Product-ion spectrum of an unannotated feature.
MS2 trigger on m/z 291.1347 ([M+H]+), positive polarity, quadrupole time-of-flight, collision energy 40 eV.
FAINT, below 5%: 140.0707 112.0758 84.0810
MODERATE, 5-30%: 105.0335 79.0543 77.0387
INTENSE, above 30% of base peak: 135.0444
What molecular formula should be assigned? C15H18N2O4. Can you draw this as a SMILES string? C1CN(C)C(=O)CC1C(=O)NCc1cccc2c1OCO2. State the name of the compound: N-[(1,3-dioxaindan-4-yl)methyl]-1-methyl-2-oxopiperidine-4-carboxamide.
